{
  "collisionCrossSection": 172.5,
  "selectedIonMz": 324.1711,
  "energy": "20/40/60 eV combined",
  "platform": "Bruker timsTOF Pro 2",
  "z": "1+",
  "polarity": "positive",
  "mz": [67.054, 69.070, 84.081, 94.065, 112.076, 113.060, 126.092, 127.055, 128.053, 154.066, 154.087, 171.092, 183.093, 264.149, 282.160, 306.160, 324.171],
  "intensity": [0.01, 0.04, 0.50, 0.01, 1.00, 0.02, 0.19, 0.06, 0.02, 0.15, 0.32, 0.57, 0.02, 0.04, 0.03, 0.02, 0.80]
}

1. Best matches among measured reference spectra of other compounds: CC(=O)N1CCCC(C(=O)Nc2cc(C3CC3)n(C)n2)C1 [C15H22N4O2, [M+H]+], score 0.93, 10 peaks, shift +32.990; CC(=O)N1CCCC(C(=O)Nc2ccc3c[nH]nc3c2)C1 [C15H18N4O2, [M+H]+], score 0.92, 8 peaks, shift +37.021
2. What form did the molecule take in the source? [M+H]+
3. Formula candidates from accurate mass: C19H21N3O2 (+1.4 ppm), C11H25N5O4S (+3.4 ppm), C13H26ClN3O4 (+8.2 ppm); 28 CHNOPSFCl formulas within 10 ppm
4. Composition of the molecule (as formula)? C19H21N3O2
5. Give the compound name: 1-acetyl-N-(3-phenylpyridin-2-yl)piperidine-3-carboxamide
6. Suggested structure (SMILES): C1CC(C(=O)Nc2ncccc2-c2ccccc2)CN(C(C)=O)C1
